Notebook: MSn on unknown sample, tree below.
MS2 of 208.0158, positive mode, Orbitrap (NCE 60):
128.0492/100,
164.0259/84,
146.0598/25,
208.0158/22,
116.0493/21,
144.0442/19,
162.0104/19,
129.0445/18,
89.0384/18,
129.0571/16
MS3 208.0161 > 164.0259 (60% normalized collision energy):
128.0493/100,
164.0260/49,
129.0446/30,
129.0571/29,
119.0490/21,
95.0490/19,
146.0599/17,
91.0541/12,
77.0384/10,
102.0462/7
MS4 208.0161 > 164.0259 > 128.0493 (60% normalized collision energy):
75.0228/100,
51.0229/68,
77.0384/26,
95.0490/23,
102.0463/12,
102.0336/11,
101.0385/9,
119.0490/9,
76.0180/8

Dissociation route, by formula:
C10H7ClNO2+ -(CO2)-> C9H7ClN+ -(ClH)-> C9H6N+
{"adduct": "[M+H]+", "formula": "C10H6ClNO2", "smiles": "O=C(O)c1ccc(Cl)c2ncccc12", "name": "8-chloroquinoline-5-carboxylic acid"}
